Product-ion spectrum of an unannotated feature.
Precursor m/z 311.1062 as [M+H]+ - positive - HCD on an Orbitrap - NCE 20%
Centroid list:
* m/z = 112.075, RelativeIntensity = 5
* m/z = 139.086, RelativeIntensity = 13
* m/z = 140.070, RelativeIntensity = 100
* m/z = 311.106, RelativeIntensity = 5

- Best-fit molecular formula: C14H18N2O4S
- Assigned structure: Cc1ccccc1S(=O)(=O)NC(=O)C1CCN(C)C(=O)C1
